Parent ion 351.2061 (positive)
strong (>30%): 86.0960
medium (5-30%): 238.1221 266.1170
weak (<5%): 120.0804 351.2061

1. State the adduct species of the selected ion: [M+H]+
2. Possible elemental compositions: C14H30N4O4S (+0.1 ppm), C17H27ClN6 (+0.7 ppm), C22H26N2O2 (-1.7 ppm), C17H29F3N2S (-4.4 ppm), C16H31ClN2O4 (+4.5 ppm); 17 CHNOPSFCl formulas within 5 ppm
3. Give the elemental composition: C22H26N2O2
4. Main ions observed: 266.1170 C17H16NO2+; 238.1221 C16H16NO+; 120.0804 C8H10N+; 86.0960 C5H12N+
5. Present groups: amide; benzene ring; piperidine
6. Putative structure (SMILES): O=C(Cc1ccccc1)NC(Cc1ccccc1)C(=O)N1CCCCC1
7. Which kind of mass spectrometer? Orbitrap ID-X
8. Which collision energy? NCE 15
